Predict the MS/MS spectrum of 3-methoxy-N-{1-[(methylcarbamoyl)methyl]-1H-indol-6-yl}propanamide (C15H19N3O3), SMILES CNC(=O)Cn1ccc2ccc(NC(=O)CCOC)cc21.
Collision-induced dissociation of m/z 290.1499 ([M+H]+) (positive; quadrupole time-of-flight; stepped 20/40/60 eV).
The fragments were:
+++ >30%	145.077 [C9H9N2+], 204.114 [C11H14N3O+], 231.114 [C13H15N2O2+]
++ 5-30%	118.066 [C8H8N+], 128.050 [C9H6N+], 131.062 [C8H7N2+], 144.069 [C9H8N2+], 157.077 [C10H9N2+], 186.079 [C11H10N2O+], 199.087 [C12H11N2O+], 202.098 [C11H12N3O+], 258.125 [C14H16N3O2+], 259.110 [C14H15N2O3+], 290.151 [C15H20N3O3+]
+ <5%	117.058 [C8H7N+], 132.068 [C8H8N2+], 171.092 [C11H11N2+], 173.072 [C10H9N2O+], 216.114 [C12H14N3O+], 227.082 [C13H11N2O2+]
